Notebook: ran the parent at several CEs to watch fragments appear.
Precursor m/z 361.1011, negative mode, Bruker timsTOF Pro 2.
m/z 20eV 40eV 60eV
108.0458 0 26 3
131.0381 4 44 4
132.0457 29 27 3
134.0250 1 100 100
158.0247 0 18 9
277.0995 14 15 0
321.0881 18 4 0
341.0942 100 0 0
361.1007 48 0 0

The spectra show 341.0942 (C18H14FN2O4-) as the strongest signal at low energy, with 134.0250 (C7H4NO2-) taking its place at high energy.
1. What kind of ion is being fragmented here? [M-H]-
2. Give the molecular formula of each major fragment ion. 341.0942 C18H14FN2O4-, 321.0881 C18H13N2O4-, 158.0247 C9H4NO2-, 134.0250 C7H4NO2-, 132.0457 C8H6NO-, 131.0381 C8H5NO-, 108.0458 C6H6NO-
3. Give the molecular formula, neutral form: C18H16F2N2O4
4. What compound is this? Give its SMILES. O(CC(F)F)c1ccccc1NC(=O)c1cccc(N2CCOC2=O)c1
